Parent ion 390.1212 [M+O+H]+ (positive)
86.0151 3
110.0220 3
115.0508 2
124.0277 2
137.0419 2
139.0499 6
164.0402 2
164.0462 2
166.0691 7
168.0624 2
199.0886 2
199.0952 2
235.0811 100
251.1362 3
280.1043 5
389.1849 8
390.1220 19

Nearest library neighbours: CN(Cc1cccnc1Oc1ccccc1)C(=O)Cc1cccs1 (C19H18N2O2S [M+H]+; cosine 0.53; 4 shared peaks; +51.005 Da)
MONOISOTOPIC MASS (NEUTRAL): 373.1184
Possible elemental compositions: C13H21F2NO9 (+1.5 ppm), C15H18F3N5OS (+1.6 ppm), C16H20FNO8 (+4.6 ppm), C15H16ClN9O (+6.4 ppm), C14H26Cl2FN3OS (+8.7 ppm); 101 CHNOPSFCl formulas within 10 ppm
Determine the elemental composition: C15H18F3N5OS
Write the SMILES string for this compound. C(n1cc(NC(=O)NCCN2CCc3sccc3C2)cn1)C(F)(F)F
Instrument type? Bruker timsTOF Pro 2
Which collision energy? 20/40/60 eV combined
CCS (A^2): 189.7
